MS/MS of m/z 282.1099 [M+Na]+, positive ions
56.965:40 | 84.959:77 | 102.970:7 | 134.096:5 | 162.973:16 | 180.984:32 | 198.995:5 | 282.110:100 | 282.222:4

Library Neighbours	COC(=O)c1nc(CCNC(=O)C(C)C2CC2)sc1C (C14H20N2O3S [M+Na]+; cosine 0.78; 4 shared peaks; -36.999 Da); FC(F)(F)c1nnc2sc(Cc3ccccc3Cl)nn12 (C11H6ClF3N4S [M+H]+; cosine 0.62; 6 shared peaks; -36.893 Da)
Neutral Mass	259.1208
Formula	C15H17NO3
Rdbe	8
Groups	carboxylic acid, amide, benzene ring
Smiles	Cc1ccc(NC(=O)C2C3CCCC32)cc1C(=O)O
Instrument	Orbitrap ID-X, MSn scans merged into one pseudo-MS2
Collision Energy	NCE 20/30/40/60 merged
